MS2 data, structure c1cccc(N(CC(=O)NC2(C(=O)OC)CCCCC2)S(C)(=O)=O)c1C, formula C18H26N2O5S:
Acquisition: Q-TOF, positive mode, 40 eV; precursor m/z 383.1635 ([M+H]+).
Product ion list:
244.158 5
198.059 21 C9H12NO2S+
120.081 100 C8H10N+
119.073 30 C8H9N+
118.066 8 C8H8N+
107.073 17 C7H9N+
98.097 6 C6H12N+
91.054 2 C7H7+
CCS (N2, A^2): 183.8
